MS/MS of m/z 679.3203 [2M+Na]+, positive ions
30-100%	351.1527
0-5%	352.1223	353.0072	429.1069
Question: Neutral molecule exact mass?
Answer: 328.1648
Question: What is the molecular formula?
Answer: C16H20N6O2
Question: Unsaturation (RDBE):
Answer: 10
Question: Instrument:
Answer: Bruker timsTOF Pro 2
Question: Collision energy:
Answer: 20 eV
Question: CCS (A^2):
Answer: 250.6
